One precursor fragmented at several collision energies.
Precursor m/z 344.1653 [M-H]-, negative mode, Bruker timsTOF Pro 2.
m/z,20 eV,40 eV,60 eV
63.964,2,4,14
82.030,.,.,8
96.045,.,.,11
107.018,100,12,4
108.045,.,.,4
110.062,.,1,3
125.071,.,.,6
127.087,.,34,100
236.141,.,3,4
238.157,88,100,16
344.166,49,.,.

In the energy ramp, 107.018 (C3H7O2S-) starts as the base peak and 127.087 (C6H11N2O-) ends as it.
FRAGMENTS: 238.157 C12H20N3O2-; 127.087 C6H11N2O-; 107.018 C3H7O2S-; 96.045 C5H6NO-; 63.964 O2S-
FORMULA: C15H27N3O4S
SMILES: CCCS(=O)(=O)N1CCCCC1C(=O)NCCC1CCC(=O)N1
